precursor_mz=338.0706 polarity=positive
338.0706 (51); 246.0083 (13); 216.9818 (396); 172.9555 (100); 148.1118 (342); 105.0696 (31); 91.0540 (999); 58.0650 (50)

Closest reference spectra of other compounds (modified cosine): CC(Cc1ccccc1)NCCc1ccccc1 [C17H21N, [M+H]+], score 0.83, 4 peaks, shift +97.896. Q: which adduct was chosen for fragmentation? [M+H]+. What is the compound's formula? C17H17Cl2NO2. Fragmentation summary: 216.9818 C9H7Cl2O2+, 172.9555 C7H3Cl2O+, 148.1118 C10H14N+, 105.0696 C8H9+, 91.0540 C7H7+, 58.0650 C3H8N+. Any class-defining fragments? 91.0540 = benzyl/tropylium. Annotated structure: CN(CCOC(=O)c1ccc(Cl)cc1Cl)Cc1ccccc1. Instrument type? Orbitrap ID-X. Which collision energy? 30% (normalized).
